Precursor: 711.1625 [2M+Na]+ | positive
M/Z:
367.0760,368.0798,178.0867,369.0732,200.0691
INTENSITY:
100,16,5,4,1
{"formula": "C14H20N2O4S2", "groups": "amide, methoxy, sulfonamide, thioether, benzene ring", "smiles": "N1(S(=O)(=O)CCNC(=O)c2cccc(OC)c2)CCSCC1", "instrument": "Bruker timsTOF Pro 2", "collision_energy": "60 eV", "ccs": "252.1"}
